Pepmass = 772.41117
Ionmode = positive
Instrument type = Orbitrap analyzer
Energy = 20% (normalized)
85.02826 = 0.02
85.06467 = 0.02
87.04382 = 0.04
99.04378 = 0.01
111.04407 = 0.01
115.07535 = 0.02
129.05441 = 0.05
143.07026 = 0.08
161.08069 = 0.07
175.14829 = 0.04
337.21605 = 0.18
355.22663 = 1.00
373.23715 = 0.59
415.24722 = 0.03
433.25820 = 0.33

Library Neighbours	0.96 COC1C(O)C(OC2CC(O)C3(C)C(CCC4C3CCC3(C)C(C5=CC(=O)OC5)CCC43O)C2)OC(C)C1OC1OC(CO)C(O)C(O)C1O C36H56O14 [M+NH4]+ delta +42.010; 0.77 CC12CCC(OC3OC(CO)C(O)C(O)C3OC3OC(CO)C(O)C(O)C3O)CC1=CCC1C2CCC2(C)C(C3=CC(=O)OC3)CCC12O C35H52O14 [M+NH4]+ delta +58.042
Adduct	[M+NH4]+
Neutral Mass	754.3776
Formula	C38H58O15
Precursor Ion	C38H62NO15+
Fragments	433.25820 C25H37O6+; 373.23715 C23H33O4+; 355.22663 C23H31O3+; 337.21605 C23H29O2+; 143.07026 C7H11O3+
Smiles	COC1C(O)C(C)OC(OC2C(CO)OC(OC3CC4CCC5C(CCC6(C)C(C7=CC(=O)OC7)CCC56O)C4(C)C(OC(C)=O)C3)C(O)C2O)C1O
